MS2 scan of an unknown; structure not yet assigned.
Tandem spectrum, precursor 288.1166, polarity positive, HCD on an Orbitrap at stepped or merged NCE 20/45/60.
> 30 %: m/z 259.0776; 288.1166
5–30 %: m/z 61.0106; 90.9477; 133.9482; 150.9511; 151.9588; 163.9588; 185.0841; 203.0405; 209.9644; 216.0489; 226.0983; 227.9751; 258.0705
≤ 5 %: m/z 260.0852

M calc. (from [M+H]+): 288.1166 - 1.0073 = 287.1093 Da
Candidates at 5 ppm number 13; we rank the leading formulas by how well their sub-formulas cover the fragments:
C15H17N3OS +0.3 ppm, 63%
C7H19ClFN7S -0.7 ppm, 63%
C7H21N5O3S2 +2.6 ppm, 57%
Fragment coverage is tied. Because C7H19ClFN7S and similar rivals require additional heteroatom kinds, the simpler C15H17N3OS is chosen (+0.3 ppm; RDBE 9).
Top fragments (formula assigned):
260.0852 C13H14N3OS+, loss of ethylene (C2H4)
259.0776 C13H13N3OS+, loss of C2H5
258.0705 C13H12N3OS+, loss of C2H6
216.0489 C12H10NOS+, loss of C3H8N2
Possible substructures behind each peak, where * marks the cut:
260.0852 *Nc1nc(-c2ccc3c(c2)CC(=O)N3C)c(C)s1
259.0776 *Nc1nc(-c2ccc3c(c2)CC(=O)N3C)c(C)s1
258.0705 *Nc1nc(-c2ccc3c(c2)CC(=O)N3C)c(C)s1
Assigned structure CCNc1nc(-c2ccc3c(c2)CC(=O)N3C)c(C)s1; molecular formula C15H17N3OS.
